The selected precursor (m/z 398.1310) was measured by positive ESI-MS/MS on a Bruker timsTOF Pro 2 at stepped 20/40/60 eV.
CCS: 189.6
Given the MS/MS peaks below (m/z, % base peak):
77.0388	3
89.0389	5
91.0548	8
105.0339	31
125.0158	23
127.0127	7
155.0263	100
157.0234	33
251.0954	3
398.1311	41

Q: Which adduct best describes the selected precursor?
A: [M+H]+
Q: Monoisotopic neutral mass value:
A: 397.1227
Q: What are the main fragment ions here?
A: 155.0263 C8H8ClO+; 125.0158 C7H6Cl+; 105.0339 C7H5O+; 91.0548 C7H7+; 89.0389 C7H5+
Q: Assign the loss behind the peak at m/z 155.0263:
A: C10H17N3O2S
Q: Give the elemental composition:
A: C18H24ClN3O3S
Q: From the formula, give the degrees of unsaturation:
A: 8
Q: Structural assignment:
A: CCN(C1CC1)S(=O)(=O)c1c(C)nn(Cc2cccc(OC)c2Cl)c1C
Q: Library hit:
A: 1-[(2-chloro-3-methoxyphenyl)methyl]-N-cyclopropyl-N-ethyl-3,5-dimethyl-1H-pyrazole-4-sulfonamide
